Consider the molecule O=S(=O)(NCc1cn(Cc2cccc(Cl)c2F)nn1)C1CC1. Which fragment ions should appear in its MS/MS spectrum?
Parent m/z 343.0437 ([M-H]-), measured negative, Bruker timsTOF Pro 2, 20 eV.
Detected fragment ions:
MZ = [120.013,343.044,210.024,105.002,237.035,162.011,128.991,79.981,171.023]
intensity = [1.000,0.319,0.079,0.074,0.038,0.033,0.028,0.026,0.024]
CCS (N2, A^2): 180.7
